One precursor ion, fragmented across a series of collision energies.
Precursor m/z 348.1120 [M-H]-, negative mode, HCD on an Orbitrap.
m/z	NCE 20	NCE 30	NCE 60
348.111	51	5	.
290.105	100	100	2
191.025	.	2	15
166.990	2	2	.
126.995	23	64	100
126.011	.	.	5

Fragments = 290.105 C15H17ClN3O-
Formula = C17H20ClN3O3
Smiles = O=C(COc1ccc(Cl)cc1)Nc1cnn(CC2CCOCC2)c1
